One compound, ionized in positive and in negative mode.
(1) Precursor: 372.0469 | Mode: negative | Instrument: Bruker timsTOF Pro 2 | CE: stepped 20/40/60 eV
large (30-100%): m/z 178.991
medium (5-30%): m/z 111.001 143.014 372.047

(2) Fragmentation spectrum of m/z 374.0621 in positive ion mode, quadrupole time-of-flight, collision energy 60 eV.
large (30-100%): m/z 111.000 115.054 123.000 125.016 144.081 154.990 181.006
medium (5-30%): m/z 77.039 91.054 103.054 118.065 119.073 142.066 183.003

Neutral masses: 373.0542 from 372.0469 as [M-H]-, 373.0548 from 374.0621 as [M+H]+.
State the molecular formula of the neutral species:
C19H16ClNO3S
Propose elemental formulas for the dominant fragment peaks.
from the [M-H]- precursor, 178.991 C9H4ClO2-, 143.014 C9H3O2-
In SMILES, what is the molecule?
CSCc1cccc(NC(=O)c2cc(=O)c3cc(Cl)ccc3o2)c1C
